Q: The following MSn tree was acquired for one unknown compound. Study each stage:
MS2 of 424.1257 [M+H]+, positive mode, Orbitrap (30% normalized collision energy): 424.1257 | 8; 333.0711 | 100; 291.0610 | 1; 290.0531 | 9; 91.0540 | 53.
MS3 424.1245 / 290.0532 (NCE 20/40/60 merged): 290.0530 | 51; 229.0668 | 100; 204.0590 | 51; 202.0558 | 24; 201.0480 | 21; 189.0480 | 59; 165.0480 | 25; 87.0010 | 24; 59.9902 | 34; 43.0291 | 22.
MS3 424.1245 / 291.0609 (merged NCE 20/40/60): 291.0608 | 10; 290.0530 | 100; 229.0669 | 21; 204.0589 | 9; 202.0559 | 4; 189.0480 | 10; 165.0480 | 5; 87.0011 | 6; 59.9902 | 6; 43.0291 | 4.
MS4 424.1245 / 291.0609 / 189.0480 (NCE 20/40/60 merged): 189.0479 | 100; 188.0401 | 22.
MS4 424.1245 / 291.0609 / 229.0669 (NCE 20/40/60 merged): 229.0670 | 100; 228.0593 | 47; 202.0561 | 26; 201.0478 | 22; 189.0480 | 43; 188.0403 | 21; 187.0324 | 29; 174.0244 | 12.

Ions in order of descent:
C21H22N5OS2+, minus C9H10O gives C12H12N5S2+
Formula: C21H21N5OS2
Smiles: CC(=O)CSc1nnc(-c2sc3nc(C)cc(C)c3c2N)n1Cc1ccccc1
